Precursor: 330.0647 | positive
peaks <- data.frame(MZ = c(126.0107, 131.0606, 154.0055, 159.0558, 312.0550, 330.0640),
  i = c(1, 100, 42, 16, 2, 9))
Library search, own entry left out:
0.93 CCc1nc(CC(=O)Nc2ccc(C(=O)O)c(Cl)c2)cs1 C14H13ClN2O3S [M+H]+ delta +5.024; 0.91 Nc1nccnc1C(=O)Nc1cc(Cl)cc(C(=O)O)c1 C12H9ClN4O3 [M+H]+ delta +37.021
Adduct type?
[M+H]+
Possible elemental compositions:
C16H12ClN3O3 (+2.1 ppm), C14H9ClFN7 (-5.4 ppm), C12H16N3O4PS (-7.6 ppm); 82 CHNOPSFCl formulas within 10 ppm
Write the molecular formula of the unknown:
C16H12ClN3O3
Fragmentation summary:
159.0558 C9H7N2O+, 154.0055 C7H5ClNO+, 131.0606 C8H7N2+
Substance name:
3-chloro-5-[2-(1H-indazol-3-yl)acetamido]benzoic acid
Candidate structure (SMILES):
O=C(Cc1n[nH]c2ccccc12)Nc1cc(Cl)cc(C(=O)O)c1
Instrument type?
Bruker timsTOF Pro 2
Collision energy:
20 eV
Collision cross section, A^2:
184.2
